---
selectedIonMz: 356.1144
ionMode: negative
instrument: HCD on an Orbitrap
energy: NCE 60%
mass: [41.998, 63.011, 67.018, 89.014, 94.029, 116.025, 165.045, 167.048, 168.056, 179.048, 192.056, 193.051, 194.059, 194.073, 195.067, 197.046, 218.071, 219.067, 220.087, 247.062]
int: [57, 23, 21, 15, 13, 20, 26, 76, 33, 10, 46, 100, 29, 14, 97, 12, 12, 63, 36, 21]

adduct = [M-H]-
neutral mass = 357.1226
diagnostic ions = 41.998 = cyanate
formula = C20H15N5O2
groups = amide; pyridine; furan; pyrazole; alkyne
smiles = C#CCNC(=O)c1cc(-c2cccnc2)nc2c1cnn2Cc1ccco1
